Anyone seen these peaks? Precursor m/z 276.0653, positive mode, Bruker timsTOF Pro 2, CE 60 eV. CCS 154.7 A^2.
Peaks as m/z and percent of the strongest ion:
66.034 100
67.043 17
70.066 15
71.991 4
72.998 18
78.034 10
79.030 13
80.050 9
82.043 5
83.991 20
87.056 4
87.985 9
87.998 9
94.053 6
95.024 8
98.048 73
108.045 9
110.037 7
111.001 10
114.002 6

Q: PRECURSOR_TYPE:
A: [M+H]+
Q: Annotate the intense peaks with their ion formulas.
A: 98.048 C4H6N2O+, 83.991 C3H2NS+, 72.998 C2H3NS+, 67.043 C4H5N+, 66.034 C4H4N+
Q: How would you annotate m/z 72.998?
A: C2H3NS+
Q: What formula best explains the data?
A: C9H13N3O5S
Q: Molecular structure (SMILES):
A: C=CCN(CC(=O)O)S(=O)(=O)c1c(N)noc1C
